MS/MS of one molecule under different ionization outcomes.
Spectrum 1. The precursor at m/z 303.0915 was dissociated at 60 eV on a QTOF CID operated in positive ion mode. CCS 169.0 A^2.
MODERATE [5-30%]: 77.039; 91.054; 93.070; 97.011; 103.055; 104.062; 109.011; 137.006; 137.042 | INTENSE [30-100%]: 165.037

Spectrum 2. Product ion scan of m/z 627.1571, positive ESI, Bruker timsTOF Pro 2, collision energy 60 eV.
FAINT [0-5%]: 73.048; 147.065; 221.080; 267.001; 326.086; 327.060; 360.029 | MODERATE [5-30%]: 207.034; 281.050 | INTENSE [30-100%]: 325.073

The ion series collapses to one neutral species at 302.0842 from 303.0915 as [M+H]+; 302.0839 from 627.1571 as [2M+Na]+.
formula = C14H14N4O2S
fragments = from the [M+H]+ precursor, 137.042 C8H9S+; 109.011 C6H5S+; 97.011 C5H5S+
smiles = Cc1nc(Cc2noc(-c3cc4c(s3)CCCC4)n2)no1
name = 3-[(5-methyl-1,2,4-oxadiazol-3-yl)methyl]-5-(4,5,6,7-tetrahydro-1-benzothiophen-2-yl)-1,2,4-oxadiazole
